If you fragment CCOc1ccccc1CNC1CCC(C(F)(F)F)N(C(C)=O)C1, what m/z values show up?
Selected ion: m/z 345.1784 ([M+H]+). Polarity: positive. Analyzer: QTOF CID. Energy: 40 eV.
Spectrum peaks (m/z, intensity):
(77.039, 3) C6H5+ | (79.055, 4) C6H7+ | (91.055, 91) C7H7+ | (105.071, 3) | (107.050, 22) | (107.086, 25) | (115.055, 4) | (117.071, 7) | (135.081, 100)
